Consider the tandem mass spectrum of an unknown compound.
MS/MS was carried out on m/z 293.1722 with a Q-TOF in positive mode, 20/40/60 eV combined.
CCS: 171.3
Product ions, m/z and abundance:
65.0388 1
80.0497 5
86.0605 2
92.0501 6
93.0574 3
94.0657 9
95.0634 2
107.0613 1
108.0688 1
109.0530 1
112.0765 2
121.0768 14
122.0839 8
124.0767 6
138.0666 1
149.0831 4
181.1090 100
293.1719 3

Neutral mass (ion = [M+H]+): 293.1722 - 1.0073 = 292.1649 Da.
19 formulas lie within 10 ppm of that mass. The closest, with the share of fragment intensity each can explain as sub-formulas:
C13H20N6O2 +0.5 ppm, 99%
C11H19F3N6 +8.9 ppm, 91%
C13H25FN2O2S +9.7 ppm, 94%
With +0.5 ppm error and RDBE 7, C13H20N6O2 fits the fragments better than the alternatives.
Fragments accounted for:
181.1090 C8H13N4O+, loss of C5H8N2O
149.0831 C7H9N4+, loss of C6H12N2O2
94.0657 C6H8N+, loss of C7H13N5O2
92.0501 C6H6N+, loss of C7H15N5O2
80.0497 C5H6N+, loss of C8H15N5O2
Interpreted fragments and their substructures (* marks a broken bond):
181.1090 *CN1CC(OC)C(c2c[nH]nn2)C1
149.0831 *CN1CC(*)C(c2c[nH]nn2)C1
Spectrum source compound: CCCc1noc(CN2CC(OC)C(c3c[nH]nn3)C2)n1, C13H20N6O2.
